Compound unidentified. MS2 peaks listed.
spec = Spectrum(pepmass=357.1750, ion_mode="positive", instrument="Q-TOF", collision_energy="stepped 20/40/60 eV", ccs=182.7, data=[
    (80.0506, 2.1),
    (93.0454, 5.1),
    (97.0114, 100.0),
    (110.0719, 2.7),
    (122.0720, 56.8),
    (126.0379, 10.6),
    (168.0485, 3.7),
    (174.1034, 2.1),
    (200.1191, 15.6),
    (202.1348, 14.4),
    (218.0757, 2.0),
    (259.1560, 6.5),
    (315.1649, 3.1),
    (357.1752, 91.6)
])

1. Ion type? [M+H]+
2. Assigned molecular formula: C19H24N4OS
3. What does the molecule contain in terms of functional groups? amide, aniline nitrogen, piperidine, thiophene, pyrimidine
4. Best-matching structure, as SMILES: CC(=O)N(Cc1ccsc1)C1CC12CCN(c1nccc(C)n1)CC2
